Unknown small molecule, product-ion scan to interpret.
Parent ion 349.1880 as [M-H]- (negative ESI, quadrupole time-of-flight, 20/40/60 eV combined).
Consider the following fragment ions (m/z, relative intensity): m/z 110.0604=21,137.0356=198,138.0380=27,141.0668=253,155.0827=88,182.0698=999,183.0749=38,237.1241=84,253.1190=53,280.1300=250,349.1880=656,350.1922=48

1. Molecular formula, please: C17H26N4O4
2. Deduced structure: C(NC(=O)CN1CCCC1=O)(c1nc(C(C)C)no1)C1CCOCC1
